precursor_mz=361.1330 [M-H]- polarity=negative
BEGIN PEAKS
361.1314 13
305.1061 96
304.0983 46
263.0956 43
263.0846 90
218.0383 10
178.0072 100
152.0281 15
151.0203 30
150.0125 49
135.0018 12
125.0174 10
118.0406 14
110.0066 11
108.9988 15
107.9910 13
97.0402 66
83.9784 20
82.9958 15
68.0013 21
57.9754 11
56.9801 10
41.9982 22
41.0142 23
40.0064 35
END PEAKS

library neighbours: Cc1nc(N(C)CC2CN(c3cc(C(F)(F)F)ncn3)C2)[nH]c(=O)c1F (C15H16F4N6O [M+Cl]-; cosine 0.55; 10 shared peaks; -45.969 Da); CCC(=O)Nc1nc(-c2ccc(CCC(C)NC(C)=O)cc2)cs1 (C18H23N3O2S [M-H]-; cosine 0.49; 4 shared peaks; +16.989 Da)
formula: C17H22N4O3S
groups: amide; piperidine; thiophene
smiles: O=C(C)N1CCC(C(=O)Nc2cc(-c3nnc(CC)o3)sc2C)CC1
name: 1-ACETYL-N-[5-(5-ETHYL-1,3,4-OXADIAZOL-2-YL)-2-METHYLTHIOPHEN-3-YL]PIPERIDINE-4-CARBOXAMIDE
instrument: Orbitrap ID-X, MSn scans merged into one pseudo-MS2
collision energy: stepped or merged NCE 20/30/40/60
